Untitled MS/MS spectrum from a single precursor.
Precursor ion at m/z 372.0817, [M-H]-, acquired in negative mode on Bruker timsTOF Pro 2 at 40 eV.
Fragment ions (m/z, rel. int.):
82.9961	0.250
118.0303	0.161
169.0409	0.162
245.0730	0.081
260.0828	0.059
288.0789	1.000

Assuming [M-H]-, what neutral mass results? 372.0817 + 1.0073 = 373.0890 Da.
132 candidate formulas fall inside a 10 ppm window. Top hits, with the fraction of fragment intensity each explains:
C16H18F2NO5P -0.2 ppm, 100%
C14H15N9S2 -0.6 ppm, 100%
C15H14F3N3O5 +1.1 ppm, 100%
C21H15N3O2S +1.3 ppm, 100%
C15H21Cl2N5S -1.3 ppm, 100%
Fragment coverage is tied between C21H15N3O2S and C14H15N9S2; the assignment is C21H15N3O2S (+1.3 ppm, RDBE 16).
Breaking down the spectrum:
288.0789 C17H10N3O2-, loss of C4H4S
260.0828 C16H10N3O-, loss of C5H4OS
245.0730 C16H9N2O-, loss of C5H5NOS
169.0409 C10H5N2O-, loss of C11H9NOS
118.0303 C7H4NO-, loss of C14H10N2OS
82.9961 C4H3S-, loss of C17H11N3O2
Structural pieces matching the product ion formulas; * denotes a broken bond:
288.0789 *C(=O)Nc1cccc(C(=O)Nc2cnc3ccccc3c2)c1
260.0828 *Nc1cccc(C(=O)Nc2cnc3ccccc3c2)c1
245.0730 *c1cccc(C(=O)Nc2cnc3ccccc3c2)c1
169.0409 *C(=O)Nc1cnc2ccccc2c1
Compound: O=C(Nc1cnc2ccccc2c1)c1cccc(NC(=O)c2cccs2)c1; Formula: C21H15N3O2S
